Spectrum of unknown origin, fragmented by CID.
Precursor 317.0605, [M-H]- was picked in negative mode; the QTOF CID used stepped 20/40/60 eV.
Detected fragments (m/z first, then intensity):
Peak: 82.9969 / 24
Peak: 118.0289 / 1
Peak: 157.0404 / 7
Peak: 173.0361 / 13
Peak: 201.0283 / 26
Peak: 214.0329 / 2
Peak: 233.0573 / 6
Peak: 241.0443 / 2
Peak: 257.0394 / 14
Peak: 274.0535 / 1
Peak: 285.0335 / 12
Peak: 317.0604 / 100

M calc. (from [M-H]-): 317.0605 + 1.0073 = 318.0678 Da
Candidates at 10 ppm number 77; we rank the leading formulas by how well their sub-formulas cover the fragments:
C13H8F2N6O2 +0.3 ppm, 100%
C15H14N2O4S +1.1 ppm, 100%
C10H9F3N6O3 -3.3 ppm, 100%
Fragment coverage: C15H14N2O4S equals C13H8F2N6O2. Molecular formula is C15H14N2O4S (+1.1 ppm, RDBE 10).
The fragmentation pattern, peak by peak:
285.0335 C14H9N2O3S-, loss of methanol (CH4O)
257.0394 C13H9N2O2S-, loss of C2H4O2
233.0573 C11H9N2O4-, loss of C4H4S
173.0361 C9H5N2O2-, loss of C6H8O2S
157.0404 C9H5N2O-, loss of C6H8O3S
82.9969 C4H3S-, loss of C11H10N2O4
In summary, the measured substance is COC(=O)CNC(=O)c1ccc(NC(=O)c2ccsc2)cc1, of composition C15H14N2O4S.
